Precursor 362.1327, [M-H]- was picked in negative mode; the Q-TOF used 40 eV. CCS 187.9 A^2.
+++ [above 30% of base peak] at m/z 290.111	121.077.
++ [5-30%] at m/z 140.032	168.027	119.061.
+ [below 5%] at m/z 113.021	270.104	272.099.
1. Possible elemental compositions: C13H17N9O4 (-1.0 ppm), C18H19F2N3O3 (+1.5 ppm), C16H27ClNO4P (+9.2 ppm); 82 CHNOPSFCl formulas within 10 ppm
2. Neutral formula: C18H19F2N3O3
3. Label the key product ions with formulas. 290.111 C15H14F2N3O-, 168.027 C8H4F2NO-, 140.032 C7H4F2N-, 121.077 C7H9N2-, 119.061 C7H7N2-
4. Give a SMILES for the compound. O=C(O)CCN(Cc1ccc(F)c(F)c1)C(=O)c1n[nH]c2c1CCCC2
5. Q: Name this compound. 3-{N-[(3,4-difluorophenyl)methyl]-1-(4,5,6,7-tetrahydro-1H-indazol-3-yl)formamido}propanoic acid
